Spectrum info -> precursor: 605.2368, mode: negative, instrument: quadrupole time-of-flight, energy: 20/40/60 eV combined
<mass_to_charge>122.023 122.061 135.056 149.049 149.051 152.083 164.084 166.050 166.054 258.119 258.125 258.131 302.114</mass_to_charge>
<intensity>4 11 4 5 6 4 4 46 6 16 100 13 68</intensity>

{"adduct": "[2M-H]-", "neutral_mass": "303.1219", "formula": "C15H17N3O4", "fragments": "302.114 C15H16N3O4-, 258.125 C14H16N3O2-, 166.050 C8H8NO3-", "rdbe": "9", "smiles": "O=C(O)C1c2ccoc2CCN1C(=O)Cc1cn(C)nc1C"}
